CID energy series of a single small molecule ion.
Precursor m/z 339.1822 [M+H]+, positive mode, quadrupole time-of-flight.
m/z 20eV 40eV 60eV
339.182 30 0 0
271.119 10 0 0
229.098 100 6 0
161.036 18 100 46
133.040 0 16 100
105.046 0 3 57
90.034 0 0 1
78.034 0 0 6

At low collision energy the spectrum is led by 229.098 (C13H13N2O2+); at high energy, 133.040 (C7H5N2O+) takes over.
- What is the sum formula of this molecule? C19H22N4O2
- Identify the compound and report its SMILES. N#CCCN(C(=O)c1ccc2c(c1)[nH]c(=O)n2C1CCCC1)C1CC1
